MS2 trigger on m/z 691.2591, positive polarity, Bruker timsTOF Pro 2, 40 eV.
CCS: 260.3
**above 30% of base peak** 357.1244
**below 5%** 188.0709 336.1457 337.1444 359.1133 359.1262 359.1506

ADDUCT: [2M+Na]+
FORMULA: C17H22N2O3S
GROUPS: amide; lactam; benzene ring
SMILES: CC1CN(C(=O)c2ccc3c(c2)CCC(=O)N3C)CCS(=O)C1
